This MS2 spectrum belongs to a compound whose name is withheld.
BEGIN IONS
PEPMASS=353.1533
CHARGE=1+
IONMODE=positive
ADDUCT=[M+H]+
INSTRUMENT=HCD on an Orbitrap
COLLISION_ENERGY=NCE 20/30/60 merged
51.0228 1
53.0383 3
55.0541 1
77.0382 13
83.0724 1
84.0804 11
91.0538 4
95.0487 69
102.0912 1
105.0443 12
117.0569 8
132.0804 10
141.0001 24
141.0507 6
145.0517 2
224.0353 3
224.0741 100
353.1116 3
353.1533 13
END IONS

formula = C17H24N2O4S
smiles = O=C(NCC1CCCO1)C1CCCCN1S(=O)(=O)c1ccccc1
